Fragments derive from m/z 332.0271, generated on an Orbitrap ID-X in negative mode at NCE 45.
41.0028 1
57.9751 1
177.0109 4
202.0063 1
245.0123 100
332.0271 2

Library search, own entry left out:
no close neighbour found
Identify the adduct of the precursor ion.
[M-H]-
Monoisotopic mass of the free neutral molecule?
333.0339
State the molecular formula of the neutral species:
C15H12ClN3O2S
Compound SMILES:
c1ccc(-c2ccc(C(=O)Nc3nnc(CC)s3)o2)c(Cl)c1
